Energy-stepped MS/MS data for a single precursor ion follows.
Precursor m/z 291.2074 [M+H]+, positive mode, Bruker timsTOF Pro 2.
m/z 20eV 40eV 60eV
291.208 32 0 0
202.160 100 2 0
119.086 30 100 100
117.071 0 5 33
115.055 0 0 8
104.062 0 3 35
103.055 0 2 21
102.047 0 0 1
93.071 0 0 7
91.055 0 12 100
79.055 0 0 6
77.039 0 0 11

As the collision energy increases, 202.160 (C14H20N+) gives way to 119.086 (C9H11+) as the dominant ion.
Fragments	202.160 C14H20N+; 119.086 C9H11+; 117.071 C9H9+; 104.062 C8H8+; 103.055 C8H7+; 91.055 C7H7+; 77.039 C6H5+
Formula	C17H26N2O2
Smiles	CCc1ccc(CN2CCC(N(C)CC(=O)O)CC2)cc1
